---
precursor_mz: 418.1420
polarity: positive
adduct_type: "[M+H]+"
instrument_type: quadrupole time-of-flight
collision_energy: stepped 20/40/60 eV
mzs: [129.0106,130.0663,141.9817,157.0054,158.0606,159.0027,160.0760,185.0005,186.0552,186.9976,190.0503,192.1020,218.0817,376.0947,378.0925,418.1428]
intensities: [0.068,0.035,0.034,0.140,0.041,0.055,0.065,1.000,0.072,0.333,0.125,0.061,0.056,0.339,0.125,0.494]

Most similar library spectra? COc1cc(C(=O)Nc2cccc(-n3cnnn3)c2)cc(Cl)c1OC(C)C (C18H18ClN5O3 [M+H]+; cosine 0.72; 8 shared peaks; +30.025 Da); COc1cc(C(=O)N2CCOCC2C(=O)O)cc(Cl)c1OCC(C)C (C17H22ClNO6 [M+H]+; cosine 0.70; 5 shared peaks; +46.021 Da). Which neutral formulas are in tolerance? C22H24ClNO5 (+1.0 ppm), C12H24F5N3O5S (-2.3 ppm), C14H18F3N9OS (+9.6 ppm); 170 CHNOPSFCl formulas within 10 ppm. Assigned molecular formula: C22H24ClNO5. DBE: 11. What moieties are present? ester; amide; methoxy; benzene ring; aryl chloride. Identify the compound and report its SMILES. COC(=O)c1cccc2c1CCCN2C(=O)c1cc(Cl)c(OC(C)C)c(OC)c1.
